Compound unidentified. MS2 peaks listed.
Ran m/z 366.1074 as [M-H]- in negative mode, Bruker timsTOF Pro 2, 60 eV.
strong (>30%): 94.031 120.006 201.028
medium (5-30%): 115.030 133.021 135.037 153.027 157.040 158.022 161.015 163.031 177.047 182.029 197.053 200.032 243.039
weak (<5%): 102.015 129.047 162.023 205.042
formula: C17H16F3N3O3
smiles: CCOc1ncccc1C(=O)Nc1ccc(NC(C)=O)cc1C(F)(F)F
